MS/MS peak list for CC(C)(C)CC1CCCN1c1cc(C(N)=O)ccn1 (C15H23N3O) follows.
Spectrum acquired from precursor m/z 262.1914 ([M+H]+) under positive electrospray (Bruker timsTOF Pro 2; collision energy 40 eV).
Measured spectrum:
M/Z: 150.067; 138.066; 133.040; 121.040; 262.191; 105.045; 83.086; 69.070; 78.034
Relative intensity: 100; 18; 15; 14; 6; 5; 5; 4; 3
Collision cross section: 165.1
